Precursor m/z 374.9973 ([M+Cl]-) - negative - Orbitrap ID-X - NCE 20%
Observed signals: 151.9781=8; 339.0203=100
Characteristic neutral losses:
ClH (hydrogen chloride) to 339.0203
Which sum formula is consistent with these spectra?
C10H11F3N4O2S2
Which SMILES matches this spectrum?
Cc1cnn(C)c1S(=O)(=O)NCc1nc(C(F)(F)F)cs1
